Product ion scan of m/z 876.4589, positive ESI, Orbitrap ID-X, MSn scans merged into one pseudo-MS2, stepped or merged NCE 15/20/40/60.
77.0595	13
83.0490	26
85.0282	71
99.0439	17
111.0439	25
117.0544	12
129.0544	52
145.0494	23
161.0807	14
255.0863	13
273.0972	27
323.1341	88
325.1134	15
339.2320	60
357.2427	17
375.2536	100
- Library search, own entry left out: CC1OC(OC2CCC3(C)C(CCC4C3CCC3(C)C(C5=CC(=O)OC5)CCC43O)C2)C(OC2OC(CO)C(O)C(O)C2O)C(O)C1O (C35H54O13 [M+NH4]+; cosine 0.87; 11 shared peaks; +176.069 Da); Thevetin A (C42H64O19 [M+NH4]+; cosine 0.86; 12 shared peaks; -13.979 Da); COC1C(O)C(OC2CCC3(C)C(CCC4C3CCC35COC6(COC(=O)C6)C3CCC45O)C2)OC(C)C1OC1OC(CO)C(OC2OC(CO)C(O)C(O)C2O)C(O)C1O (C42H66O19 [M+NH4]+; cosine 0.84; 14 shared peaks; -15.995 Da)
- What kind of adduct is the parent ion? [M+NH4]+
- Formula: C42H66O18
- Fragmentation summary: 375.2536 C23H35O4+, 339.2320 C23H31O2+, 323.1341 C13H23O9+, 129.0544 C6H9O3+, 85.0282 C4H5O2+
- What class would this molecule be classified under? Steroids and steroid derivatives / Steroid lactones
- Resolved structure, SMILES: COC1C(O)C(OC2CCC3(C)C(CCC4C3CCC3(C)C(C5=CC(=O)OC5)CCC43O)C2)OC(C)C1OC1OC(COC2OC(CO)C(O)C(O)C2O)C(O)C(O)C1O
- What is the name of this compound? Thevetin B
